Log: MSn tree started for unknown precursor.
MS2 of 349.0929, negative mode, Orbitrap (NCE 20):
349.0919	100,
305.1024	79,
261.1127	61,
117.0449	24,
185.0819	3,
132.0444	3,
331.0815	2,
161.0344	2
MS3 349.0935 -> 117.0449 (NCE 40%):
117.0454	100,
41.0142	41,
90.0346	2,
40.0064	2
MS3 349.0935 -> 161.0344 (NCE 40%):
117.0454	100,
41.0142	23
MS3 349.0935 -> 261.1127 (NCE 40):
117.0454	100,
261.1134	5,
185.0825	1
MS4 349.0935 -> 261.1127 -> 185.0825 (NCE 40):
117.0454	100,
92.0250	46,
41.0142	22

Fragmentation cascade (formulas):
C18H13N4O4- -(C2O4)-> C16H13N4- -(C6H4)-> C10H9N4-
adduct: [M-H]-
formula: C18H14N4O4
smiles: c1cc(Nc2ccc(C(=O)O)cc2)nc(Nc2cccc(C(=O)O)c2)n1
